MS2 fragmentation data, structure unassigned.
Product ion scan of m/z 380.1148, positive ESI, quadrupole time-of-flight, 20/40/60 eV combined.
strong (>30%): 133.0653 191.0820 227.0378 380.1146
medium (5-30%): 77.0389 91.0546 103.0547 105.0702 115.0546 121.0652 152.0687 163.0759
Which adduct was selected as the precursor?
[M+H]+
MONOISOTOPIC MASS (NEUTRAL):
379.1065
Any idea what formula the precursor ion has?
C16H21F3NO4S+
Fragment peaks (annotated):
227.0378 C10H11O4S+; 163.0759 C10H11O2+; 152.0687 C6H9F3N+; 133.0653 C9H9O+; 105.0702 C8H9+
Interpret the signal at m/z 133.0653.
C9H9O+
To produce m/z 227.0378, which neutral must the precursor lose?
C6H10F3N
Which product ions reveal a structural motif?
91.0546 = benzyl/tropylium, 77.0389 = phenyl
State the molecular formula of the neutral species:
C16H20F3NO4S
double_bond_equivalents:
6
Groups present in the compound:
ester; methoxy; sulfonamide; benzene ring; piperidine; trifluoromethyl
Which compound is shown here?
methyl 3-(4-{[3-(trifluoromethyl)piperidin-1-yl]sulfonyl}phenyl)propanoate
Proposed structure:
COC(=O)CCc1ccc(S(=O)(=O)N2CCCC(C(F)(F)F)C2)cc1
